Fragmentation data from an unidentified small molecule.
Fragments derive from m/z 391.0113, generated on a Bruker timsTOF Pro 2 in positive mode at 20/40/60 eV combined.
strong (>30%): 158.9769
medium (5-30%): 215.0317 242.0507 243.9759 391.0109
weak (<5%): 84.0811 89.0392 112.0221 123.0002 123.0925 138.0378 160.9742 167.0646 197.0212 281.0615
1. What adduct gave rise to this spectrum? [M+H]+
2. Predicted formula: C15H16Cl2N2O2S2
3. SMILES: O=S(=O)(Cc1c(Cl)cccc1Cl)N1CCCCC1c1nccs1
4. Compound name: 1-[(2,6-dichlorophenyl)methanesulfonyl]-2-(1,3-thiazol-2-yl)piperidine
